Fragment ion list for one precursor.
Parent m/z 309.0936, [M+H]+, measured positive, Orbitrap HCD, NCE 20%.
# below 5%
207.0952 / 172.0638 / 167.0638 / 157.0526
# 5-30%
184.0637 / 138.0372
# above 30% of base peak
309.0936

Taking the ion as [M+H]+, the neutral mass is 309.0936 - 1.0073 = 308.0863 Da.
Against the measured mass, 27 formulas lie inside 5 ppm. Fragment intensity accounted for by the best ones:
C14H17ClN4S +0.3 ppm, 100%
C9H14F2N6O2S -1.2 ppm, 100%
C12H13FN6OS +2.5 ppm, 100%
C10H18FN4O2PS -2.9 ppm, 100%
Coverage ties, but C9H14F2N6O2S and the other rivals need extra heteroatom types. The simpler C14H17ClN4S is right (+0.3 ppm; RDBE 8).
Top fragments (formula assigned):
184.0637 C8H11ClN3+, loss of C6H7NS
138.0372 C7H8NS+, loss of C7H10ClN3
Product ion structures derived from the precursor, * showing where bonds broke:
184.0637 *CN1CC(Cn2cc(Cl)cn2)C1
138.0372 *Cc1nc2c(s1)CCC2
Candidate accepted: Clc1cnn(CC2CN(Cc3nc4c(s3)CCC4)C2)c1, C14H17ClN4S.
